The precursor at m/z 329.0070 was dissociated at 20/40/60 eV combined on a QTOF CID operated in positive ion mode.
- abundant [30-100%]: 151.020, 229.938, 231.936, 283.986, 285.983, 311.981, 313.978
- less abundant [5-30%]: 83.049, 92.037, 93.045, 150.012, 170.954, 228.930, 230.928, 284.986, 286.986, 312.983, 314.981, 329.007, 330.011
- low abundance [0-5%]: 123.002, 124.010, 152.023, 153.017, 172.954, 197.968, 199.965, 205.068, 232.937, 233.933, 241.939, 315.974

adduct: [M+H]+
neutral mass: 327.9993
precursor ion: C11H14BrN4OS+
fragments: 311.981 C11H11BrN3OS+, 283.986 C10H11BrN3S+, 229.938 C6H5BrN3S+
neutral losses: H3N (ammonia) to 311.981; CH3NO (formamide (or NH3 + CO)) to 283.986
formula: C11H13BrN4OS
rdbe: 7
groups: amide; thioether; pyridine; imidazole; aryl bromide
smiles: CC(C)C(Sc1nc2cc(Br)cnc2[nH]1)C(N)=O
